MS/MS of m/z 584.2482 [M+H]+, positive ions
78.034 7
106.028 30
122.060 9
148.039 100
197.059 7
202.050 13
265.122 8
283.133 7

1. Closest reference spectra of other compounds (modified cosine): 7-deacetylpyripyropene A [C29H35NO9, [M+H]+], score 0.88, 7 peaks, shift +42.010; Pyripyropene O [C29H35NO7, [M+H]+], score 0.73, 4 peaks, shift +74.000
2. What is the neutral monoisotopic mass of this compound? 583.2417
3. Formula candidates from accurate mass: C28H35ClFN9S (+0.1 ppm), C31H37NO10 (-1.4 ppm), C34H35FN3O3P (+1.6 ppm), C26H34N9O5P (-1.9 ppm), C20H39ClF4N7O4P (-2.8 ppm); 234 CHNOPSFCl formulas within 5 ppm
4. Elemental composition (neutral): C31H37NO10
5. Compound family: Lipids and lipid-like molecules > Steroids and steroid derivatives > Hydroxysteroids
6. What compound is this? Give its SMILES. CC(=O)OCC1(C)C(OC(C)=O)CCC2(C)C1CC(OC(C)=O)C1(C)Oc3cc(-c4cccnc4)oc(=O)c3C(O)C21
7. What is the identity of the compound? Pyripyropene A
8. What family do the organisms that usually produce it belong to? Trichocomaceae
9. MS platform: Orbitrap ID-X
10. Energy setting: NCE 60%
